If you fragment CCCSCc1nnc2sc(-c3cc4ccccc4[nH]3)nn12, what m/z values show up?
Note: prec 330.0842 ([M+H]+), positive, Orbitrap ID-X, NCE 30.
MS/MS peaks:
strong (>30%): 83.990 254.049
medium (5-30%): 156.055 160.021 330.084
weak (<5%): 114.012 142.052 143.060 148.021 154.065 174.024 175.036 226.043 255.057
